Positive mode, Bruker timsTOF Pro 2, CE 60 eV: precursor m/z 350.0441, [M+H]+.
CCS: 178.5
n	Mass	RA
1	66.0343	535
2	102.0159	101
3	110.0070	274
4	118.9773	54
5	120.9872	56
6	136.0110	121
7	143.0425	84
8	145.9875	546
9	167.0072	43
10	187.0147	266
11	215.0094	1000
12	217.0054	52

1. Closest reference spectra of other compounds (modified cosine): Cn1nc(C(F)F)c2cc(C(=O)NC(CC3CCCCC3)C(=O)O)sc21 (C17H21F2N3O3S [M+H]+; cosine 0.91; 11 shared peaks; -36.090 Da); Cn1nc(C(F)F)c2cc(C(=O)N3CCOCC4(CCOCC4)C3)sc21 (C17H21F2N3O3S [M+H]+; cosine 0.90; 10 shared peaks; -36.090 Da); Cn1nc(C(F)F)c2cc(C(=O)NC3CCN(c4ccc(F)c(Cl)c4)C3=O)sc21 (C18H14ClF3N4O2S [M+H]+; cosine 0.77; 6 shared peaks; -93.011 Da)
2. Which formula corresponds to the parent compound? C12H13F2N3O3S2
3. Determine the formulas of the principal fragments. 215.0094 C8H5F2N2OS+, 167.0072 C7H4FN2S+, 66.0343 C4H4N+
4. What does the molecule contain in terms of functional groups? amide, sulfone, thiophene, pyrazole
5. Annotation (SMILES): Cn1nc(C(F)F)c2cc(C(=O)NC3CCS(=O)(=O)C3)sc21
